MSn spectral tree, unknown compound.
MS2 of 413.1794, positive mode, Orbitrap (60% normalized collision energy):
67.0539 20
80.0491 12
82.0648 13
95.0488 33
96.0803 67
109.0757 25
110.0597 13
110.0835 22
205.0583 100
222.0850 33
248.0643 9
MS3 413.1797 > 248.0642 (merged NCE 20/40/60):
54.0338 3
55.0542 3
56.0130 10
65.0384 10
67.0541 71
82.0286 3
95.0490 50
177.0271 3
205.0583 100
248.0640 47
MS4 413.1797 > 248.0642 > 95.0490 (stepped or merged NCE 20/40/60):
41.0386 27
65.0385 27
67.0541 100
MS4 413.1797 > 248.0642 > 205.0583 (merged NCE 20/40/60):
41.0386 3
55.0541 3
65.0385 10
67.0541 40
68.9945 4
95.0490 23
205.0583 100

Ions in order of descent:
C19H24F3N4O3+ -(C10H15NO)-> C9H9F3N3O2+ -(C3H2F3N3O)-> C6H7O+
C19H24F3N4O3+ -(C10H15NO)-> C9H9F3N3O2+ -(CHNO)-> C8H8F3N2O+
adduct	[M+H]+
formula	C19H23F3N4O3
smiles	CCCCOc1ccc(NC(=O)N2CCC(c3nnc(C(F)(F)F)o3)CC2)cc1
